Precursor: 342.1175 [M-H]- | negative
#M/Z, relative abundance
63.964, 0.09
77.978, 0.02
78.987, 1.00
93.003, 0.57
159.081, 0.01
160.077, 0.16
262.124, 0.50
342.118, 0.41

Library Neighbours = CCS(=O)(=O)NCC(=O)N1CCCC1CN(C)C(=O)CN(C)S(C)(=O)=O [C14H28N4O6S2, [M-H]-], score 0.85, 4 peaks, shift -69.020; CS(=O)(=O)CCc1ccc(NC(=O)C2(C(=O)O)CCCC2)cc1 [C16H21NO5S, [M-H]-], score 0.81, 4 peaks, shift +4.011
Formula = C19H21NO3S
Fragments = 262.124 C18H16NO-, 93.003 C2H5O2S-, 78.987 CH3O2S-
Rdbe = 10
Groups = amide, sulfone, benzene ring
Smiles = CS(=O)(=O)CC(NC(=O)c1ccc2c(c1)CCC2)c1ccccc1
Instrument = Bruker timsTOF Pro 2
Collision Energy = 20 eV
Ccs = 188.9
